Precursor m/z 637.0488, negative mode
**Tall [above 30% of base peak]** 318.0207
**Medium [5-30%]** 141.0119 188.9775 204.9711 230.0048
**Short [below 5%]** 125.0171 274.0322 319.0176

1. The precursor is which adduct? [2M-H]-
2. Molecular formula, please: C12H14ClNO5S
3. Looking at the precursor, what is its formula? C24H27Cl2N2O10S2-
4. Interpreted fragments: 318.0207 C12H13ClNO5S-; 230.0048 C9H9ClNO2S-; 188.9775 C7H6ClO2S-
5. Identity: 4-(5-chloro-2-methylbenzenesulfonyl)morpholine-3-carboxylic acid
6. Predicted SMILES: Cc1ccc(Cl)cc1S(=O)(=O)N1CCOCC1C(=O)O
7. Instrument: Bruker timsTOF Pro 2
8. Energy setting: stepped 20/40/60 eV
9. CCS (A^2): 223.9
